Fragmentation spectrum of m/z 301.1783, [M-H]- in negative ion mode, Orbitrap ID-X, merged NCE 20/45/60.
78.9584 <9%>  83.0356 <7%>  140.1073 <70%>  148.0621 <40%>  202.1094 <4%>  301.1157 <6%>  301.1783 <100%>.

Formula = C15H22N6O
Precursor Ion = C15H21N6O-
Fragments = 202.1094 C10H12N5-
Rdbe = 8
Smiles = Cc1cc(N2CCC(C(=O)NC(C)(C)C)C2)n2ncnc2n1
Name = N-tert-butyl-1-{5-methyl-[1,2,4]triazolo[1,5-a]pyrimidin-7-yl}pyrrolidine-3-carboxamide
